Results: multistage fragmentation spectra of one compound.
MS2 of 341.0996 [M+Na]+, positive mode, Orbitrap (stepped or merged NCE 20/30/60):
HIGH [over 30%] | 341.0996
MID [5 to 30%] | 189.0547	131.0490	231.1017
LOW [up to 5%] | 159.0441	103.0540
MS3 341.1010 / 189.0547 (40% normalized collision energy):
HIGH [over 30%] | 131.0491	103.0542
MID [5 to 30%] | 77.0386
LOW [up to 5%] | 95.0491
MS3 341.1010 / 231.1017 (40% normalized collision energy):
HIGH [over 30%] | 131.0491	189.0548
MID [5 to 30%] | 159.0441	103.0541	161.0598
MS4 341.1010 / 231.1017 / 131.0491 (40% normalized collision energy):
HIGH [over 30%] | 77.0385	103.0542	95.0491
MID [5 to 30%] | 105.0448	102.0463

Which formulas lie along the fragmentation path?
C17H18NaO6+, minus C6H9NaO3 gives C11H9O3+
C17H18NaO6+, minus C3H3NaO3 gives C14H15O3+, minus C5H8O2 gives C9H7O+
So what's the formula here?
C17H18O6
Predicted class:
Coumarins and derivatives
Classify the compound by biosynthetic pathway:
Shikimates and Phenylpropanoids; Coumarins
Enter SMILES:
COc1ccc2ccc(=O)oc2c1C(OC(C)=O)C(=O)C(C)C
Compound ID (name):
Hainanmurpanin
